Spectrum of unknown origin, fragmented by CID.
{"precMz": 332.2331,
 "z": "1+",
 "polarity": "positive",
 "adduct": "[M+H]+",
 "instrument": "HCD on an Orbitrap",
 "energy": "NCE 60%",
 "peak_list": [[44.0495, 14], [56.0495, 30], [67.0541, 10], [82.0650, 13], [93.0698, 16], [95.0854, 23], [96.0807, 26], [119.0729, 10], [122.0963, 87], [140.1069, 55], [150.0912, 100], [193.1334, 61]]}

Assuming [M+H]+, subtracting the adduct gives 332.2331 - 1.0073 = 331.2258 Da for the neutral.
5 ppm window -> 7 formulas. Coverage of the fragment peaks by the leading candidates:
C19H29N3O2 -0.5 ppm, 100%
C14H30ClN7 +2.1 ppm, 49%
C12H29N9S -2.5 ppm, 51%
C16H30FN3O3 -3.9 ppm, 62%
C12H26FN9O +4.2 ppm, 100%
Tie-break: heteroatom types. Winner C19H29N3O2 (-0.5 ppm, RDBE 7); runner-up C12H26FN9O needs more element kinds.
Formulas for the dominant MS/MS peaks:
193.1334 C11H17N2O+, loss of C8H13NO
150.0912 C9H12NO+, loss of C10H18N2O
140.1069 C8H14NO+, loss of C11H16N2O
122.0963 C8H12N+, loss of C11H18N2O2
56.0495 C3H6N+, loss of C16H24N2O2
Solution: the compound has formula C19H29N3O2 and SMILES COc1cccc(N2CCN(C(=O)CCC3CCNCC3)CC2)c1.
